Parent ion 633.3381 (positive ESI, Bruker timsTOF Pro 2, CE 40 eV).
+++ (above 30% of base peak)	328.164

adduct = [2M+Na]+
formula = C16H23N3O3
precursor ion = C32H46N6NaO6+
fragments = 328.164 C16H23N3NaO3+
